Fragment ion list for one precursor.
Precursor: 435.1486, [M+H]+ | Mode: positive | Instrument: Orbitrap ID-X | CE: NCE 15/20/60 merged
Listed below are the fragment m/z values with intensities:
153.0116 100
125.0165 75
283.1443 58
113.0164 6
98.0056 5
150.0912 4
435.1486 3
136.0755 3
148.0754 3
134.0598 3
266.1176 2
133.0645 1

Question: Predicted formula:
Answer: C23H22N4O3S
Question: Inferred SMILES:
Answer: c1cc(C2=NN(C(=O)CSc3ncccn3)C(c3ccc(OC)cc3)C2)ccc1OC
